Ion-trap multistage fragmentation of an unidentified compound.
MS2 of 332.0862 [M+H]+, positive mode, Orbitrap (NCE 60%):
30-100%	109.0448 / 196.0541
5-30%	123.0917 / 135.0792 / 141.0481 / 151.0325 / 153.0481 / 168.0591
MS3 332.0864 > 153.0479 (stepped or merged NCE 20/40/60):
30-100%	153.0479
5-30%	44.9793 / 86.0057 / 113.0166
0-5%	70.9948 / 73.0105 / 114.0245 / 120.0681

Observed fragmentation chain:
C16H15FN3O2S+ -(C9H6FNO2)-> C7H9N2S+
formula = C16H14FN3O2S
smiles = Cc1nc2scc(C)n2c(=O)c1NC(=O)Cc1ccc(F)cc1
